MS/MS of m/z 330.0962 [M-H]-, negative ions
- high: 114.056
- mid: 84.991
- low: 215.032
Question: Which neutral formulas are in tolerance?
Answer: C15H16F3NO4 (+1.0 ppm), C13H13F4N5O (-6.5 ppm), C15H22ClNO3S (+7.8 ppm), C14H22NO4PS (+8.3 ppm); 64 CHNOPSFCl formulas within 10 ppm
Question: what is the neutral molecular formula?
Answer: C15H16F3NO4
Question: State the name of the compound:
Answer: (2R)-1-{3-[2-(trifluoromethoxy)phenyl]propanoyl}pyrrolidine-2-carboxylic acid
Question: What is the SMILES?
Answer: O=C(O)C1CCCN1C(=O)CCc1ccccc1OC(F)(F)F
Question: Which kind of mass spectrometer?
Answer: Bruker timsTOF Pro 2
Question: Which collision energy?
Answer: 40 eV
Question: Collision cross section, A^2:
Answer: 172.5
